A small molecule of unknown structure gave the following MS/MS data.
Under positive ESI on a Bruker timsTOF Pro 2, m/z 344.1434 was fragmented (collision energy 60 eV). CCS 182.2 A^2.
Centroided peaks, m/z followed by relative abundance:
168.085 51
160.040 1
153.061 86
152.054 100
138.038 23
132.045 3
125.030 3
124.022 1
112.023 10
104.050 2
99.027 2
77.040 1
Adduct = [M+H]+
Neutral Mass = 343.1354
Precursor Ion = C18H22N3O2S+
Fragments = 168.085 C9H14NS+, 153.061 C8H11NS+, 152.054 C8H10NS+
Formula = C18H21N3O2S
Rdbe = 10
Groups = amide, benzene ring, thiazole
Smiles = CC(NC(=O)Cc1noc2ccccc12)c1nc(C(C)(C)C)cs1
Name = 2-(1,2-benzoxazol-3-yl)-N-[1-(4-tert-butyl-1,3-thiazol-2-yl)ethyl]acetamide
